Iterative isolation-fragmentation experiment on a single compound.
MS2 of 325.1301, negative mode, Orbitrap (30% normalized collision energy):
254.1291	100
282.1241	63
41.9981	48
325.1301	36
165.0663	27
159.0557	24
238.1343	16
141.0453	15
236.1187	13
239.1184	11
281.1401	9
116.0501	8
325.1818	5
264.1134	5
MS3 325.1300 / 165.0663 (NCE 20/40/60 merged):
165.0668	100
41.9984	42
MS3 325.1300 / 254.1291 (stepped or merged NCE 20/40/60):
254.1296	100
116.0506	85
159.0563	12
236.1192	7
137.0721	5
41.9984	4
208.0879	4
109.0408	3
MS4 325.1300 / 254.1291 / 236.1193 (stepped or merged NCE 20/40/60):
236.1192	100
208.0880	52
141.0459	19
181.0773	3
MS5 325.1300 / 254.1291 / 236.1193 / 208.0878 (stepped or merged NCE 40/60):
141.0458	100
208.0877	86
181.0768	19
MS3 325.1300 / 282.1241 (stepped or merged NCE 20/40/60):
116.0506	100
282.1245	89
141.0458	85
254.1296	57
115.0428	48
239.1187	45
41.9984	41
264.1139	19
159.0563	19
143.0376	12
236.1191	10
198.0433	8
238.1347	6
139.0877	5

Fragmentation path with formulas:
C17H17N4O3-, minus C9H8N2O gives C8H9N2O2-
C17H17N4O3-, minus C2HNO2 gives C15H16N3O-, minus H2O gives C15H14N3-, minus C2H4 gives C13H10N3-
C17H17N4O3-, minus CHNO gives C16H16N3O2-
{"adduct": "[M-H]-", "formula": "C17H18N4O3", "smiles": "O=C1NC(=O)C2(CCCCC2NC(=O)c2cc3ccccc3[nH]2)N1"}
